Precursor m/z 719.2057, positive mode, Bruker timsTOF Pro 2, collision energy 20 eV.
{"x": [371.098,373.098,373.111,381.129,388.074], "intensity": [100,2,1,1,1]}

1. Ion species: [2M+Na]+
2. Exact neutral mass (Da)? 348.1079
3. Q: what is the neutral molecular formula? C16H20N4OS2
